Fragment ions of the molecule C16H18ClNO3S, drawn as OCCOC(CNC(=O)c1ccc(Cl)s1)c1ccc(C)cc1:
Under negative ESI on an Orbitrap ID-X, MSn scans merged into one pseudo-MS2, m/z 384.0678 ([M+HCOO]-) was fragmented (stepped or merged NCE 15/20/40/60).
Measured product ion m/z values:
peak_mz Relative
41.9983 23
44.9977 21
80.9799 12
116.9568 26
159.9627 9
338.0621 100
